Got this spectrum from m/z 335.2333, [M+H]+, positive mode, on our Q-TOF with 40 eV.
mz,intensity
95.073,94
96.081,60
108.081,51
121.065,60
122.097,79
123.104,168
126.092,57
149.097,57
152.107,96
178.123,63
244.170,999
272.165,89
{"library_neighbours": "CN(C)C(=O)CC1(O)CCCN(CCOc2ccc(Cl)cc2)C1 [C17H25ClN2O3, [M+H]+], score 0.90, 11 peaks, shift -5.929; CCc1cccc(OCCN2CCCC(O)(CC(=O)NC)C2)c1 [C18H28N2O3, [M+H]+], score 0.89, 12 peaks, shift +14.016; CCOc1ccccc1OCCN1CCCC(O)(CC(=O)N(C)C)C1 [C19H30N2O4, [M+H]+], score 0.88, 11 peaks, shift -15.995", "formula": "C19H30N2O3", "precursor_ion": "C19H31N2O3+", "fragments": "272.165 C17H22NO2+; 244.170 C16H22NO+; 178.123 C11H16NO+; 152.107 C9H14NO+; 123.104 C8H13N+; 122.097 C8H12N+; 121.065 C8H9O+; 95.073 C6H9N+", "smiles": "CCc1cccc(OCCN2CCCC(O)(CC(=O)N(C)C)C2)c1"}
